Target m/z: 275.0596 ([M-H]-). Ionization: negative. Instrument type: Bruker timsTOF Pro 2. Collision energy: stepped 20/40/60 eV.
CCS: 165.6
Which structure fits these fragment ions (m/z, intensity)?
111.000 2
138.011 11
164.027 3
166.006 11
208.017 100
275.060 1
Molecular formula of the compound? C14H13ClN2O2. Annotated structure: C(=O)(NCc1ccc(Cl)cc1)c1conc1C1CC1.
